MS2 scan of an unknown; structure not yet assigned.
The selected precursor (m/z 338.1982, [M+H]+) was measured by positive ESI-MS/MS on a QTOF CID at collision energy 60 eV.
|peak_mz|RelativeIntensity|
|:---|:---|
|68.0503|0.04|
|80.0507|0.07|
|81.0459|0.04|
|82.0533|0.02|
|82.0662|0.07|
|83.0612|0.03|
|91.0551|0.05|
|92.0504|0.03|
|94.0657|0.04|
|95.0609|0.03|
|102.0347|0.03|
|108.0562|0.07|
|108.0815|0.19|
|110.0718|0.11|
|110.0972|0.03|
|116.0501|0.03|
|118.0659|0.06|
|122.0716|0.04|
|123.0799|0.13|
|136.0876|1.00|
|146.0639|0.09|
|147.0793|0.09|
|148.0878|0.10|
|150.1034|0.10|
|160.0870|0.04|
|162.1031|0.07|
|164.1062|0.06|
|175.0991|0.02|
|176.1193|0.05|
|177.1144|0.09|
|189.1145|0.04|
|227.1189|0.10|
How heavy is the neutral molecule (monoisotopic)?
337.1903
Formula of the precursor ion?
C19H24N5O+
Which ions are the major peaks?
148.0878 C8H10N3+; 136.0876 C7H10N3+; 123.0799 C8H11O+; 110.0718 C5H8N3+; 108.0815 C7H10N+
Calculated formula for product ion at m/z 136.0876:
C7H10N3+
How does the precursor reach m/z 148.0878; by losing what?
C11H14N2O
Provide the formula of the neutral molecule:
C19H23N5O
What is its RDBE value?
11
What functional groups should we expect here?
tertiary amine; nitrile; benzene ring; piperidine
Annotation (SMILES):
N#Cc1cccc(OCCN2CCC(c3n[nH]c(C4CC4)n3)CC2)c1
